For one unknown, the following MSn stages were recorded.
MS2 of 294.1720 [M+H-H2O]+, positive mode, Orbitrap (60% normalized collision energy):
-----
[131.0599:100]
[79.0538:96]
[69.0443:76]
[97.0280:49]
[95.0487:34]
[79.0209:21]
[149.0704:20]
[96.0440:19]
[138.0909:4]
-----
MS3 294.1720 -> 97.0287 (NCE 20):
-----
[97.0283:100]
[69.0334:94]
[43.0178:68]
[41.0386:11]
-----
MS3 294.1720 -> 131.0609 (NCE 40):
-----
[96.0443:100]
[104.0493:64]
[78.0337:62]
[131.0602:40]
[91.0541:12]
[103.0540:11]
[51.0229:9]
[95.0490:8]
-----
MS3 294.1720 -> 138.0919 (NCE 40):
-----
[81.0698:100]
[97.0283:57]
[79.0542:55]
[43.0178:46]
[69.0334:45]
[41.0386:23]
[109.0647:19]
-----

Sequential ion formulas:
C17H20N5+ -(C9H13N3)-> C8H7N2+
1. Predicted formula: C17H21N5O
2. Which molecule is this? rac-(1R,2R)-4-[(1H-pyrazol-1-yl)methyl]-2-[({pyrazolo[1,5-a]pyridin-2-yl}methyl)amino]cyclopentan-1-ol
3. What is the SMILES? OC1CC(Cn2cccn2)CC1NCc1cc2ccccn2n1
